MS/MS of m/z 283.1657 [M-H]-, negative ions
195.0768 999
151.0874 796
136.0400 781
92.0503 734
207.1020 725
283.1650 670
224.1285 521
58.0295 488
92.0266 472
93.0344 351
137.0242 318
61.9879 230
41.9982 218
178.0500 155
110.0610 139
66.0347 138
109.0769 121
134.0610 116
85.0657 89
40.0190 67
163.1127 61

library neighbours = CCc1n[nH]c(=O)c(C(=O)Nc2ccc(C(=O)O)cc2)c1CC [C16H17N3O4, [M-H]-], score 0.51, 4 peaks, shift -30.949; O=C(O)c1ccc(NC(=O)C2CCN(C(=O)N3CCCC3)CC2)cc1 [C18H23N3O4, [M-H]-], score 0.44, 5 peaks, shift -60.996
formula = C14H24N2O4
precursor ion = C14H23N2O4-
fragments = 224.1285 C12H18NO3-, 207.1020 C12H15O3-, 195.0768 C9H11N2O3-, 151.0874 C8H11N2O-, 136.0400 C7H6NO2-, 92.0503 C6H6N-, 92.0266 C6H4O-, 58.0295 C2H4NO-
class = Organic acids and derivatives > Carboxylic acids and derivatives > Amino acids, peptides, and analogues
smiles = CCC(CC)OC1C=C(C(=O)O)CC(N)C1NC(C)=O
name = Oseltamivir acid
instrument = Orbitrap ID-X, MSn scans merged into one pseudo-MS2
collision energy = stepped or merged NCE 15/20/40/60
